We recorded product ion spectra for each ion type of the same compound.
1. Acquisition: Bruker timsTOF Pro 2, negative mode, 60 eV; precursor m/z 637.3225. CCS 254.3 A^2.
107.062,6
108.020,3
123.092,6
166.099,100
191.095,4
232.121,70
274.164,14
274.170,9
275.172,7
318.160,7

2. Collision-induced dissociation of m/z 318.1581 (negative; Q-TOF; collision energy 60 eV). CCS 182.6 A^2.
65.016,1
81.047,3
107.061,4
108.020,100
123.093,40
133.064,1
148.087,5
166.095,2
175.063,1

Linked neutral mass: 319.1649 from 637.3225 as [2M-H]-; 319.1654 from 318.1581 as [M-H]-
Which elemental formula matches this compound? C15H21N5O3. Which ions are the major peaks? from the [M-H]- precursor, 148.087 C8H10N3-, 123.093 C7H11N2-, 108.020 C4H2N3O-, 107.061 C6H7N2-. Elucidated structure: CC(C)(C)c1cc(C(=O)Nc2ccn(C(C)(C)C(=O)O)n2)[nH]n1. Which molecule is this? 2-[3-(3-tert-butyl-1H-pyrazole-5-amido)-1H-pyrazol-1-yl]-2-methylpropanoic acid.
